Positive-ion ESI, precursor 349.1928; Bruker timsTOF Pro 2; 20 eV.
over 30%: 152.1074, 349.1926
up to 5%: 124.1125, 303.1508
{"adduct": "[M+H]+", "formula": "C19H25FN2O3", "smiles": "CCOC(=O)c1ccc(F)c(C)c1NC(=O)C1CCN(C2CC2)CC1"}
